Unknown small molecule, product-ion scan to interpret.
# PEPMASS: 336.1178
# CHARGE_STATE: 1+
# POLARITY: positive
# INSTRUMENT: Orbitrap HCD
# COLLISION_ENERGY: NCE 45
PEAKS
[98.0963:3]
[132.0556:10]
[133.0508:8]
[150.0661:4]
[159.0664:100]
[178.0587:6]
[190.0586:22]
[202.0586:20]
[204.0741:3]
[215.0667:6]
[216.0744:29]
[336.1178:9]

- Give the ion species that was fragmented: [M+H]+
- What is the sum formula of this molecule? C14H12F3N7
- Give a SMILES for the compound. CN(c1nccc(C(F)(F)F)n1)C1CN(c2nccnc2C#N)C1
